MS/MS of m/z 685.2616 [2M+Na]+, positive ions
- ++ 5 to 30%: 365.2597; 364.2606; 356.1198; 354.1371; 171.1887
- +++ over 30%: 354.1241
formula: C17H21N3O2S
instrument: Bruker timsTOF Pro 2
collision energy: 40 eV
ccs: 252.1
